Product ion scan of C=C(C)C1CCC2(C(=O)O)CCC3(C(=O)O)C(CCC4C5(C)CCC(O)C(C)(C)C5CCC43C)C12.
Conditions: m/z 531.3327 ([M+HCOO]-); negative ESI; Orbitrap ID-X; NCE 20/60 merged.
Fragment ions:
major [>30%]: [485.3251 [C30H45O5-]]
moderate [5-30%]: [439.3203 [C29H43O3-], 441.3359 [C29H45O3-]]
minor [<5%]: [89.0240, 421.3097 [C29H41O2-]]
